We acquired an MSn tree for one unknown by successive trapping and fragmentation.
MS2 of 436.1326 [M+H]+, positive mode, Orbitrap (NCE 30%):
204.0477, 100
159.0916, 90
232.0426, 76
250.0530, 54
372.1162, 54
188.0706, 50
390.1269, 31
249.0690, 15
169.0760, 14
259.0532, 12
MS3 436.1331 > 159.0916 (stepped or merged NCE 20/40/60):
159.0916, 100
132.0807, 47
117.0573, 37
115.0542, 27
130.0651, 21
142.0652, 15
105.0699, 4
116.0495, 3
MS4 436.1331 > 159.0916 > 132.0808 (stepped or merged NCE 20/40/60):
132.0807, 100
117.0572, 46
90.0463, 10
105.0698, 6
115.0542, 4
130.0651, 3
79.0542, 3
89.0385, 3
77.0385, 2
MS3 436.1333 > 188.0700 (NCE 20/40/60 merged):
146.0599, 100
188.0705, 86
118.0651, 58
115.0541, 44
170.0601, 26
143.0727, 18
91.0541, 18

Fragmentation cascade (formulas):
C23H22N3O4S+ -(C13H11NO4S)-> C10H11N2+ -(CHN)-> C9H10N+
Candidate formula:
C23H21N3O4S
Best-matching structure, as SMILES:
COc1cccc(-c2nc(CC(=O)NC(Cc3c[nH]c4ccccc34)C(=O)O)cs2)c1
